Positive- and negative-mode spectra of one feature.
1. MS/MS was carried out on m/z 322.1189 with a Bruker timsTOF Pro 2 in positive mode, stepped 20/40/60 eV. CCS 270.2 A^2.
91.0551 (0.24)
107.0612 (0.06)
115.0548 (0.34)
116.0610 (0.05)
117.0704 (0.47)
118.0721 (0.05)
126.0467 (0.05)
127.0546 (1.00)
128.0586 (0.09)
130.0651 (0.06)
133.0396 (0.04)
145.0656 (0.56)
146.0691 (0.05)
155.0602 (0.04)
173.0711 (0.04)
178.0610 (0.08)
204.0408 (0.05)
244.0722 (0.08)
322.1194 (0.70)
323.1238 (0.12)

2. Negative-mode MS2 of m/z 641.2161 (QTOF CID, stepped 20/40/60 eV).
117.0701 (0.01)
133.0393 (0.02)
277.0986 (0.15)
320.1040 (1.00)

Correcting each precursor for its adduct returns 321.1116 from 322.1189 as [M+H]+; 321.1117 from 641.2161 as [2M-H]-.
Predicted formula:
C18H15N3O3
Which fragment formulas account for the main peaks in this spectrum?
from the [2M-H]- precursor, 320.1040 C18H14N3O3-
Structure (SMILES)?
O=C(Nc1ccc(-c2noc(=O)[nH]2)cc1)C1CC1c1ccccc1
